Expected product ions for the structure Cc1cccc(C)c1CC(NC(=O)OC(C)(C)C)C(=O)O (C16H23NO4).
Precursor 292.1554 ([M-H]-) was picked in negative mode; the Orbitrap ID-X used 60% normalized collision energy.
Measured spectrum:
m/z 41.9980 ... 620, 98.9955 ... 76, 119.0860 ... 1000, 163.0757 ... 22, 175.0757 ... 52
